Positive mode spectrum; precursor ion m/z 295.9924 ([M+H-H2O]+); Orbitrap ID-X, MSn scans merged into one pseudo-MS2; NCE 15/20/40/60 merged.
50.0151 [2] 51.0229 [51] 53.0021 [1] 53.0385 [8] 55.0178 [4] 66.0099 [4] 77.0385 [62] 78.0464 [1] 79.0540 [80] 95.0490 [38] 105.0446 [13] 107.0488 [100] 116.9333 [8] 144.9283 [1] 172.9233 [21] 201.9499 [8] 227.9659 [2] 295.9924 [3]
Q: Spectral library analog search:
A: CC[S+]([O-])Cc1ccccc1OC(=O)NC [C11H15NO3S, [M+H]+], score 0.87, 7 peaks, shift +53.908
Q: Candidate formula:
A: C12H12BrNO4
Q: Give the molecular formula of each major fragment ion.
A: 107.0488 C7H7O+; 79.0540 C6H7+; 77.0385 C6H5+
Q: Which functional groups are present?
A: amide, alcohol, furan, aryl bromide
Q: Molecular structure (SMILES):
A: O=C(NCCC(O)c1ccco1)c1ccc(Br)o1
